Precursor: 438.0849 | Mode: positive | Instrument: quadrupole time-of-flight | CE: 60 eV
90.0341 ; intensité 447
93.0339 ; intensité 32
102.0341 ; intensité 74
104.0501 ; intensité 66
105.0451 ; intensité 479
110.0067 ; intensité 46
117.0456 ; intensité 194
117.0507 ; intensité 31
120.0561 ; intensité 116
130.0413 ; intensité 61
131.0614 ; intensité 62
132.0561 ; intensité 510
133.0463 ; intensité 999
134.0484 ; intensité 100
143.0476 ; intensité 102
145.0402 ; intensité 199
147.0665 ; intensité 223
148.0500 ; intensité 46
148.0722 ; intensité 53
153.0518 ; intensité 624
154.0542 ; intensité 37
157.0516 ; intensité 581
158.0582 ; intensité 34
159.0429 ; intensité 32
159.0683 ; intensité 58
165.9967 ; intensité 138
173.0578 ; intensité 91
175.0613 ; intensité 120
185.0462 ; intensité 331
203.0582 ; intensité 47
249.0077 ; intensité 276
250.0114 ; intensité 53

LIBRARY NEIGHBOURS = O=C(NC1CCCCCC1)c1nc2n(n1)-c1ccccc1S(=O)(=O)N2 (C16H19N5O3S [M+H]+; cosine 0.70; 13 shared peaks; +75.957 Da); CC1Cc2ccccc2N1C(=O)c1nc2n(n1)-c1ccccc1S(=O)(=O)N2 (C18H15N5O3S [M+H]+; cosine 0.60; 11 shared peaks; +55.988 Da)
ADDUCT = [M+H]+
CANDIDATE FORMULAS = C13H26ClFN3O4PS2 (+0.3 ppm), C17H22Cl2F5NS (+1.4 ppm), C18H14F3N5O3S (+1.6 ppm), C13H17F2N7O4S2 (+5.7 ppm); 290 CHNOPSFCl formulas within 10 ppm
FORMULA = C18H14F3N5O3S
FRAGMENTS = 249.0077 C9H5N4O3S+; 185.0462 C9H5N4O+; 173.0578 C9H8F3+
SMILES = O=C(NCCc1ccc(C(F)(F)F)cc1)c1nc2n(n1)-c1ccccc1S(=O)(=O)N2
